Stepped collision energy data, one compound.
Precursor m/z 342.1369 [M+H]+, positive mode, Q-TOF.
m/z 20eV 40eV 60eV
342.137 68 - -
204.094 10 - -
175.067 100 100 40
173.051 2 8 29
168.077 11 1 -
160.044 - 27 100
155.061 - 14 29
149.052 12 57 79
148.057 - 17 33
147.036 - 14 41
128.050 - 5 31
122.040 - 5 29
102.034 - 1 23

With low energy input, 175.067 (C10H8FN2+) is the prominent product ion; with high energy input, 160.044 (C9H5FN2+) is.
Q: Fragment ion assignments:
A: 204.094 C11H11FN3+, 175.067 C10H8FN2+, 173.051 C10H6FN2+, 168.077 C7H10N3O2+, 160.044 C9H5FN2+, 155.061 C10H7N2+, 149.052 C8H6FN2+, 148.057 C9H7FN+
Q: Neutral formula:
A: C17H16FN5O2
Q: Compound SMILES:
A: Cc1noc(C2CC(=O)N(C3CN(c4cccc(F)c4C#N)C3)C2)n1
